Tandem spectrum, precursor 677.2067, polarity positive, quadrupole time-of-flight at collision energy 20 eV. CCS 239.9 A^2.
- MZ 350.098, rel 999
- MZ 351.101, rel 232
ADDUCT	[2M+Na]+
FORMULA	C16H16F3NO3
